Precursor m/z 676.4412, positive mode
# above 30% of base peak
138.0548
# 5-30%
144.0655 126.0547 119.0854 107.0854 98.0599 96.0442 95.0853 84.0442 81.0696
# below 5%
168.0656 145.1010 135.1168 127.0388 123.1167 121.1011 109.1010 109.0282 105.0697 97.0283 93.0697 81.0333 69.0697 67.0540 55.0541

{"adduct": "[M+H]+", "formula": "C38H61NO9", "np_class": "Terpenoids > Triterpenoids", "groups": "carboxylic acid; amide; alcohol; glycoside", "smiles": "CC(=O)NC1C(OC2CCC3(C)C(CCC4(C)C3CC=C3C5CC(C)(C)CCC5(C(=O)O)C(O)CC34C)C2(C)C)OC(CO)C(O)C1O", "reported_from": "Tetrapleura tetraptera", "instrument": "Orbitrap ID-X", "collision_energy": "60% (normalized)"}
